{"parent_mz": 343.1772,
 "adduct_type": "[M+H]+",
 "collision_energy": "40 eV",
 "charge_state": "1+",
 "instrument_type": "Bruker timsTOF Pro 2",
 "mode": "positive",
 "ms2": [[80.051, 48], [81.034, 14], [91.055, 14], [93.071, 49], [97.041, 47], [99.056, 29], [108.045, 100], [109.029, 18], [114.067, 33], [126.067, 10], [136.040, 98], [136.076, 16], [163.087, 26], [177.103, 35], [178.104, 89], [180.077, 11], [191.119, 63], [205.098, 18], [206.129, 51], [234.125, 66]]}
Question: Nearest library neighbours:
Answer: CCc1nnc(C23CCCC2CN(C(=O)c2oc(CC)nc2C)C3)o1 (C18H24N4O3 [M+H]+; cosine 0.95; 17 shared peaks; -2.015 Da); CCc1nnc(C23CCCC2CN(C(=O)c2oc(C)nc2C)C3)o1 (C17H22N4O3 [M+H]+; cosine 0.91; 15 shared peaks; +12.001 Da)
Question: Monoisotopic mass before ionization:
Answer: 342.1692
Question: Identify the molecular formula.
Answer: C18H22N4O3
Question: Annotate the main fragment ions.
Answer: 234.125 C12H16N3O2+, 136.040 C7H6NO2+, 108.045 C6H6NO+
Question: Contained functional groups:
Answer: amide; pyrrolidine
Question: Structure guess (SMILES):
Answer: CCc1nnc(C23CCCC2CN(C(=O)c2ocnc2C2CC2)C3)o1
